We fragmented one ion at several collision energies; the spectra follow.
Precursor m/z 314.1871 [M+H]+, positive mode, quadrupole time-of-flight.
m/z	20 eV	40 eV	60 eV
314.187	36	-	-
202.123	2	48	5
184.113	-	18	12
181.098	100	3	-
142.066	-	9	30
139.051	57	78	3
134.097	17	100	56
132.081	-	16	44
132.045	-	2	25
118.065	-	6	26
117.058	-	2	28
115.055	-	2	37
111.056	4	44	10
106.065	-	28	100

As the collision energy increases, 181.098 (C9H13N2O2+) gives way to 106.065 (C7H8N+) as the dominant ion.
FORMULA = C18H23N3O2
SMILES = CC(C)c1noc(CCCC(=O)N2c3ccccc3CC2C)n1
NAME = 1-(2-methyl-2,3-dihydro-1H-indol-1-yl)-4-[3-(propan-2-yl)-1,2,4-oxadiazol-5-yl]butan-1-one
